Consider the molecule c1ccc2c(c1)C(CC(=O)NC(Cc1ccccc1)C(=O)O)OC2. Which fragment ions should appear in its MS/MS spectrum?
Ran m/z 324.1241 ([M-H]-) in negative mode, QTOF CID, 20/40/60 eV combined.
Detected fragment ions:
mz,intensity,formula
103.0561,12,C8H7-
118.0658,13,C8H8N-
133.0656,8,C9H9O-
147.0453,25,C9H7O2-
164.0719,79,C9H10NO2-
252.1397,8,C17H18NO-
280.1348,15,C18H18NO2-
324.1245,100,C19H18NO4-
CCS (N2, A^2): 180.2
